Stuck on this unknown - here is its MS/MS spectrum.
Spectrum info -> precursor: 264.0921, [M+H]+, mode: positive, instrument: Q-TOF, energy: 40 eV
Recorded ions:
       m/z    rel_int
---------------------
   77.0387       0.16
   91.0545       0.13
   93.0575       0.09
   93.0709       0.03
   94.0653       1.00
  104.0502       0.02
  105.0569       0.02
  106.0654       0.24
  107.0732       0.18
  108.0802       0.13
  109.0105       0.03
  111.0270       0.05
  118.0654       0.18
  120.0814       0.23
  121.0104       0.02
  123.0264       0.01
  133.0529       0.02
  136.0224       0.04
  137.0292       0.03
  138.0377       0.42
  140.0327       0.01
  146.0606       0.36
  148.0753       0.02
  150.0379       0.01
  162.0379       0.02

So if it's [M+H]+, the molecule itself is 264.0921 - 1.0073 = 263.0848 Da.
Only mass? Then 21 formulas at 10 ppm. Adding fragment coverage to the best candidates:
C8H14FN5O2S -1.5 ppm, 100%
C11H13N5OS +2.8 ppm, 100%
C8H11F2N5O3 +6.9 ppm, 97%
Explained-intensity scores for C11H13N5OS and C8H14FN5O2S are indistinguishable; the molecular formula is C11H13N5OS (+2.8 ppm, RDBE 8).
Interpreting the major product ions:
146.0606 C9H8NO+, loss of C2H6N4S
138.0377 C7H8NS+, loss of C4H6N4O
120.0814 C8H10N+, loss of C3H4N4OS
106.0654 C7H8N+, loss of C4H6N4OS
94.0653 C6H8N+, loss of C5H6N4OS
Confirmed: Cc1ccccc1NC(=O)CSc1nnnn1C (C11H13N5OS).
